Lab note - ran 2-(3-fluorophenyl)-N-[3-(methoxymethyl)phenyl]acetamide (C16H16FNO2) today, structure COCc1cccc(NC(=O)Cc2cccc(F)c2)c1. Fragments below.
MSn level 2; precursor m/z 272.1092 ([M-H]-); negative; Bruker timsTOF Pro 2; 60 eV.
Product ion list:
[89.0397, 380] C7H5-,[105.0585, 30] C7H7N-,[109.0459, 1000] C7H6F-,[115.0201, 30],[135.0245, 54]
